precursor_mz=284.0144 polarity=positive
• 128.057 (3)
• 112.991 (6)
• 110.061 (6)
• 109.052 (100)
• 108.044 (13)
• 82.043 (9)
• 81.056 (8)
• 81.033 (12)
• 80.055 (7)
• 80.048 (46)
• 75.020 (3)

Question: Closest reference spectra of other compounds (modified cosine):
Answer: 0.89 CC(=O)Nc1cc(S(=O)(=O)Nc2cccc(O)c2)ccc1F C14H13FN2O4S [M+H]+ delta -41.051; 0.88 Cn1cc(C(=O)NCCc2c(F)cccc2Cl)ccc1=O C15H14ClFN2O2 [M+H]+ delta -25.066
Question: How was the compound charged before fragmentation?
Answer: [M+H]+
Question: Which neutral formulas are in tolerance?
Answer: C12H10ClNO3S (+0.5 ppm), C10H3F6NO2 (+1.2 ppm), C8F3N7O2 (+2.0 ppm), C10H9ClF3NOS (+9.1 ppm); 51 CHNOPSFCl formulas within 10 ppm
Question: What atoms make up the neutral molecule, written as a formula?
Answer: C12H10ClNO3S
Question: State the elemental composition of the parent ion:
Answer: C12H11ClNO3S+
Question: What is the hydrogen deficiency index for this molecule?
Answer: 8
Question: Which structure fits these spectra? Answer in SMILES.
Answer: O=S(=O)(Nc1cccc(O)c1)c1ccc(Cl)cc1
Question: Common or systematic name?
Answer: 4-chloro-N-(3-hydroxyphenyl)benzene-1-sulfonamide
Question: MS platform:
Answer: Bruker timsTOF Pro 2
Question: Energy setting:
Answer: 60 eV
Question: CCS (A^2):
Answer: 160.0
